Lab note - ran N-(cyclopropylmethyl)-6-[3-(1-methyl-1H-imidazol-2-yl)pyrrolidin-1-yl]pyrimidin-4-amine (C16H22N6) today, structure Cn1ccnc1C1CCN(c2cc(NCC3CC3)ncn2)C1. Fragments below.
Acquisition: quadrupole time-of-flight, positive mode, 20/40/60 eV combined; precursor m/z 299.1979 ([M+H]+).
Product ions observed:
```text
mz=83.0603 int=4 C4H7N2+
mz=95.0612 int=3 C5H7N2+
mz=109.0770 int=6 C6H9N2+
mz=119.0618 int=4 C7H7N2+
mz=120.0691 int=13 C7H8N2+
mz=123.0674 int=5 C5H7N4+
mz=123.0924 int=24 C7H11N2+
mz=135.0924 int=39 C8H11N2+
mz=177.1139 int=9 C9H13N4+
mz=201.1144 int=2 C11H13N4+
mz=217.1449 int=3 C12H17N4+
mz=218.1403 int=2
mz=245.1508 int=5 C12H17N6+
mz=299.1983 int=100 C16H23N6+
```
